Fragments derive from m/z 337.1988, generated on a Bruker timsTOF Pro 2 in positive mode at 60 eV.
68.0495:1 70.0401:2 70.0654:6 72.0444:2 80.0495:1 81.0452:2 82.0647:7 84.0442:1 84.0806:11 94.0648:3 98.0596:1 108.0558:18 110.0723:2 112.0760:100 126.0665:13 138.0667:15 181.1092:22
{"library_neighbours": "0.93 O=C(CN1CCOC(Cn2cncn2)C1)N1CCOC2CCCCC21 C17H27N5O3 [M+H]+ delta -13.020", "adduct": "[M+H]+", "neutral_mass": "336.1910", "candidate_formulas": "C15H24N6O3 (+1.6 ppm), C12H25FN6O4 (-1.8 ppm), C15H29FN2O3S (+9.6 ppm); 29 CHNOPSFCl formulas within 10 ppm", "formula": "C15H24N6O3", "smiles": "C(=O)(CN1CCOC(Cn2cncn2)C1)NC1CCCCNC1=O"}
